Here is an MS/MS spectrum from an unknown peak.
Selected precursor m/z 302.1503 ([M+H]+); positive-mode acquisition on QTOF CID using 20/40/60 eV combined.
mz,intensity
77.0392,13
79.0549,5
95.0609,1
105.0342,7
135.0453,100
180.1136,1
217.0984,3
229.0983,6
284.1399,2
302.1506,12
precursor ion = C16H20N3O3+
diagnostic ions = 77.0392 = phenyl
formula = C16H19N3O3
groups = secondary amine, benzene ring, pyrazole
smiles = n1ccc(C2OCCC2NCc2cccc3c2OCO3)n1C
